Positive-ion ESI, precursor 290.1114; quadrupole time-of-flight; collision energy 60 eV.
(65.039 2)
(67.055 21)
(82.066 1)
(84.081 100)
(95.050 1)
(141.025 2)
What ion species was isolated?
[M+H]+
Monoisotopic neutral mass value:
289.1038
Candidate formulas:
C12H14F3N3O2 (+1.1 ppm), C14H18ClF2NO (-1.3 ppm), C12H20ClN3OS (+8.9 ppm); 27 CHNOPSFCl formulas within 10 ppm
Neutral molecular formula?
C12H14F3N3O2
Top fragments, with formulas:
84.081 C5H10N+; 67.055 C5H7+
Elucidated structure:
NC1(C(=O)Nc2cc(C(F)(F)F)c[nH]c2=O)CCCC1
